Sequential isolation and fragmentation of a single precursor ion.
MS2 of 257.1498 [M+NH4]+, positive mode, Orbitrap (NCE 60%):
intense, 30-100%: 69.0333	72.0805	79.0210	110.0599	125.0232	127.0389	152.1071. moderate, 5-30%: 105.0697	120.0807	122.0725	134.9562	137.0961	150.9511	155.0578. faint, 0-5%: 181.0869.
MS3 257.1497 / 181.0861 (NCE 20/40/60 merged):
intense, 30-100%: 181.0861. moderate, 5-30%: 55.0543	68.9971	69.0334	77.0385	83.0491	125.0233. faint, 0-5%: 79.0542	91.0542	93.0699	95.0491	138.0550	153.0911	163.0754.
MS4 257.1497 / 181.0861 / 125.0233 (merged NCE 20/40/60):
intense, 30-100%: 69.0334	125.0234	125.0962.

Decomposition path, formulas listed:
C12H21N2O4+, minus C2H8N2O gives C10H13O3+, minus C4H8 gives C6H5O3+
1. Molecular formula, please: C12H17NO4
2. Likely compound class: Pyranones and derivatives
3. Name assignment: Campyrone C
4. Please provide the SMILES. COc1cc(C(NC(C)=O)C(C)C)oc(=O)c1
